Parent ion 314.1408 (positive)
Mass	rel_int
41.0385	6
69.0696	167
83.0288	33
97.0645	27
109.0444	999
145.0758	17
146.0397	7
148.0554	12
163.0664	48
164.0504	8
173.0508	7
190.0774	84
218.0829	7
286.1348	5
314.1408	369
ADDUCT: [M+H]+
NEUTRAL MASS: 313.1339
FORMULA: C16H16FN5O
PRECURSOR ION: C16H17FN5O+
FRAGMENTS: 109.0444 C7H6F+, 69.0696 C5H9+
RDBE: 11
SMILES: c1ccc(Cn2cc(-c3noc(C4CCCC4)n3)nn2)cc1F
NAME: 5-CYCLOPENTYL-3-{1-[(3-FLUOROPHENYL)METHYL]-1H-1,2,3-TRIAZOL-4-YL}-1,2,4-OXADIAZOLE
INSTRUMENT: Orbitrap ID-X
COLLISION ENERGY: merged NCE 20/30/60
